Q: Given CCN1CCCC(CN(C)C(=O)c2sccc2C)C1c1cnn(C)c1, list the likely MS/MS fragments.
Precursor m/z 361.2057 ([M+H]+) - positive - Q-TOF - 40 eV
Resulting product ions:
DOMINANT (>30%): 95.061, 125.006, 135.092 | INTERMEDIATE (5-30%): 108.081, 124.113, 149.108, 161.108, 206.166, 288.154 | MINOR (<5%): 94.065, 110.097, 120.069, 163.124, 192.150
Collision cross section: 188.7
